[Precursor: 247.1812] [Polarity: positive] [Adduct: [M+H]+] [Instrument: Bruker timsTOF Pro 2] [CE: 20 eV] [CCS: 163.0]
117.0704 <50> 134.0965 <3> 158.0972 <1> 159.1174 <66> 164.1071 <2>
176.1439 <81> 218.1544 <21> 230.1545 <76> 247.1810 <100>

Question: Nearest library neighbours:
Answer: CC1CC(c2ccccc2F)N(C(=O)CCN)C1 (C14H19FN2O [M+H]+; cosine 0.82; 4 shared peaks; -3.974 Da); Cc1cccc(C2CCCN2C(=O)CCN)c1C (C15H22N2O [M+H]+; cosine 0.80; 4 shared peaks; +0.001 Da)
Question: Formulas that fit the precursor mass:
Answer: C15H22N2O (+2.9 ppm), C13H27O2P (-3.8 ppm), C8H19FN8 (+9.2 ppm); 5 CHNOPSFCl formulas within 10 ppm
Question: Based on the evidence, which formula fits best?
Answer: C15H22N2O
Question: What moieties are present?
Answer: amide, primary amine, benzene ring
Question: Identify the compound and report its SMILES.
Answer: CCCC1c2ccccc2CCN1C(=O)CCN
Question: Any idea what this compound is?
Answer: 3-amino-1-(1-propyl-1,2,3,4-tetrahydroisoquinolin-2-yl)propan-1-one
